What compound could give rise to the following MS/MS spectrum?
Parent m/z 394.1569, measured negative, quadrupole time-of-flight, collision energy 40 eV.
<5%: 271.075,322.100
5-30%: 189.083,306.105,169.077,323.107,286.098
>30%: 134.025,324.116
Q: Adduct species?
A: [M-H]-
Q: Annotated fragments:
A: 324.116 C18H15FN3O2-, 306.105 C18H13FN3O-, 189.083 C11H10FN2-, 169.077 C11H9N2-, 134.025 C7H4NO2-
Q: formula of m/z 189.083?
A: C11H10FN2-
Q: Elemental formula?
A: C22H22FN3O3
Q: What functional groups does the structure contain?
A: amide; benzene ring; pyrazole; aryl fluoride
Q: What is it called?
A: 4-(3,5-dimethyl-1H-pyrazol-1-yl)-3-fluoro-N-[2-(oxolan-3-yloxy)phenyl]benzamide
Q: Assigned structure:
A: Cc1cc(C)n(-c2ccc(C(=O)Nc3ccccc3OC3CCOC3)cc2F)n1
